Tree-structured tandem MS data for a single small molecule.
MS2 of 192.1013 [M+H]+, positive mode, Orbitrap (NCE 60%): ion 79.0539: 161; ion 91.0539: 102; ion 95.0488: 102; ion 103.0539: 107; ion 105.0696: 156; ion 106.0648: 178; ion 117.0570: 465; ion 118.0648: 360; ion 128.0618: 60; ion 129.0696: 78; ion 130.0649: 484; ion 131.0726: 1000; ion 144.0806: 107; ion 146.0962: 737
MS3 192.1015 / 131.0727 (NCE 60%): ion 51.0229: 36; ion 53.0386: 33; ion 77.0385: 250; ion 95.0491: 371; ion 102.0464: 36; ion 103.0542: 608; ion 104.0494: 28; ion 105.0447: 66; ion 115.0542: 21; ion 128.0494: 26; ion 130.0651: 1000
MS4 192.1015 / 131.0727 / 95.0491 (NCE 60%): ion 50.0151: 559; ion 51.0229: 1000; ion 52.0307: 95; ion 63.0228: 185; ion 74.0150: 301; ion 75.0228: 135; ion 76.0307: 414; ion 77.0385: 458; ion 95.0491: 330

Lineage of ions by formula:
C11H14NO2+, minus C2H5O2 gives C9H9N+
{"formula": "C11H13NO2", "smiles": "CC1CC(C(=O)O)c2ccccc2N1"}
